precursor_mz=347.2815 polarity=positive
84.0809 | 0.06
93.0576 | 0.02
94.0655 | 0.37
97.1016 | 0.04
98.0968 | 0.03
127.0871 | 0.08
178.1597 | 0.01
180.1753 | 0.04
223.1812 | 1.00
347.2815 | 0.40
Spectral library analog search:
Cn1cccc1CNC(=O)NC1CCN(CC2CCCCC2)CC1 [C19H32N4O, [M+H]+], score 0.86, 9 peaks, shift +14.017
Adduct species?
[M+H]+
Assigned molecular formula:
C20H34N4O
Fragment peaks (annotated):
223.1812 C13H23N2O+, 180.1753 C12H22N+, 127.0871 C6H11N2O+, 97.1016 C7H13+, 94.0655 C6H8N+, 84.0809 C5H10N+
Rings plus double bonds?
6
Which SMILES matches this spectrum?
CN(Cc1cccn1C)C(=O)NC1CCN(CC2CCCCC2)CC1
Instrument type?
Bruker timsTOF Pro 2
CE:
20/40/60 eV combined
CCS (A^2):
188.8
